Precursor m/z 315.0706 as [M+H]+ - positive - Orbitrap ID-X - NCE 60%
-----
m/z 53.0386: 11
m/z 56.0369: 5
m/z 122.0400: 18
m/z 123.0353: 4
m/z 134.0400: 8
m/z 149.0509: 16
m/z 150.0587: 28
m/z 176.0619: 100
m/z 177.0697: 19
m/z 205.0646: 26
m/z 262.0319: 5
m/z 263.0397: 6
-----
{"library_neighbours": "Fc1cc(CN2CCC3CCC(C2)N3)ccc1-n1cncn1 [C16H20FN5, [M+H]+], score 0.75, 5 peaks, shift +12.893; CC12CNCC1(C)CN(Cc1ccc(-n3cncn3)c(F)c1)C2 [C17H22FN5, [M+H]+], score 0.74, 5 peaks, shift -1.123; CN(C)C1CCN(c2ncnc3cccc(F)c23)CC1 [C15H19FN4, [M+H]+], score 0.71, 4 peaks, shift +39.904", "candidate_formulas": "C19H16Cl2 (+1.3 ppm), C15H11FN4OS (-1.4 ppm), C15H17ClFO2P (-1.7 ppm), C10H11F5N4S (+2.8 ppm), C9H16ClF5N2S (-3.1 ppm); 35 CHNOPSFCl formulas within 5 ppm", "formula": "C15H11FN4OS", "smiles": "CC#CCSc1nnc2c(=O)n(-c3ccc(F)cc3)ccn12"}
